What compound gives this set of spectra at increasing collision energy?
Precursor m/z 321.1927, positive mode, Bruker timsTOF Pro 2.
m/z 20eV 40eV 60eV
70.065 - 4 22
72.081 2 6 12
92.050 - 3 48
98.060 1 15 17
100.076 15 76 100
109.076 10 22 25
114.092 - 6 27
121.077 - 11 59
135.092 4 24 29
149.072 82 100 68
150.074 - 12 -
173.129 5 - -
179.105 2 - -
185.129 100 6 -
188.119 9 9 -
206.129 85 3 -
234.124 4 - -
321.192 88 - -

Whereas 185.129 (C9H17N2O2+) is the most intense fragment under gentle conditions, 100.076 (C5H10NO+) prevails under harsh ones.
{"adduct": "[M+H]+", "fragments": "206.129 C11H16N3O+; 185.129 C9H17N2O2+; 149.072 C8H9N2O+; 135.092 C8H11N2+; 121.077 C7H9N2+; 114.092 C6H12NO+; 109.076 C6H9N2+; 100.076 C5H10NO+", "formula": "C16H24N4O3", "smiles": "Cc1cccc(NC(=O)CN(C)C(C)C(=O)N2CCOCC2)n1"}
